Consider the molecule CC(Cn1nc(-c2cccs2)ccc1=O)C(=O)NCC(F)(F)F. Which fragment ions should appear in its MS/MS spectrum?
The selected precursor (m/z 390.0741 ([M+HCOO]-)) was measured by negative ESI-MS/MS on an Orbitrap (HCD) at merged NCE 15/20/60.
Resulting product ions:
	41.0030=0.04
	44.9979=1.00
	149.0067=0.02
	177.0129=0.81
	344.0680=0.76
